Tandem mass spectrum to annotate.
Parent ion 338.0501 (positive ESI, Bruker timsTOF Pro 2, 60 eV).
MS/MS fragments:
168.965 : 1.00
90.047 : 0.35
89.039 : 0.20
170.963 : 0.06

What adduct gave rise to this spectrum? [M+H]+. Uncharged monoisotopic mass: 337.0426. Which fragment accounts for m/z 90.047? C7H6+. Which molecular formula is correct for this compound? C14H16BrN3O2. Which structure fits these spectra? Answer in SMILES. Cc1noc(C)c1NC(=O)N(C)Cc1ccc(Br)cc1.
